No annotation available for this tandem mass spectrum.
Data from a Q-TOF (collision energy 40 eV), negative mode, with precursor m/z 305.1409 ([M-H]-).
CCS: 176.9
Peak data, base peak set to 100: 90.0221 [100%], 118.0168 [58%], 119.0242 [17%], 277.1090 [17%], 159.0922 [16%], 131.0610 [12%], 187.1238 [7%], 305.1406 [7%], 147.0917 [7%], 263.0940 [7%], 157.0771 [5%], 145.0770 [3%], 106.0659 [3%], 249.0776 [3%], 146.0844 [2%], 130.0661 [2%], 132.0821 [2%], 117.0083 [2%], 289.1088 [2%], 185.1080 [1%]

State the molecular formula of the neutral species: C18H18N4O. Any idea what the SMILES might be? c12cccc(C)c1N(C1CC1)CCN2C(=O)c1c[nH]c(C#N)c1.
